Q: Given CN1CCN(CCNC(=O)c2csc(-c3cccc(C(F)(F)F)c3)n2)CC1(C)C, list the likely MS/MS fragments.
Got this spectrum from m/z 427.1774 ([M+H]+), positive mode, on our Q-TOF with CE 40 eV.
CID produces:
255.021 9
256.006 11
299.046 100
313.063 2
342.089 2
370.120 5
409.168 2
427.178 4
Collision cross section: 206.7
